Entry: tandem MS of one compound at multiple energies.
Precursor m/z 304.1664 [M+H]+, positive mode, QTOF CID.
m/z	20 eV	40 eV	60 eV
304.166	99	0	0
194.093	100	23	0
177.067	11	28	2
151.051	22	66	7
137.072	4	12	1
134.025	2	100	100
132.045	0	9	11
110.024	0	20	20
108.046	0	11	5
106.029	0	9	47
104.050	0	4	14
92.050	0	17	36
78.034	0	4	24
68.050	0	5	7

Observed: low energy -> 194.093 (C9H12N3O2+) base peak; high energy -> 134.025 (C7H4NO2+) base peak.
Q: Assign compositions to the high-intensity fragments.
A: 194.093 C9H12N3O2+, 177.067 C9H9N2O2+, 151.051 C7H7N2O2+, 137.072 C7H9N2O+, 134.025 C7H4NO2+, 132.045 C8H6NO+, 110.024 C5H4NO2+, 108.046 C6H6NO+
Q: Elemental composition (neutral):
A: C16H21N3O3
Q: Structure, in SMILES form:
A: CC1(CCC(=O)N2CC3CC2C3c2ocnc2C(N)=O)CC1
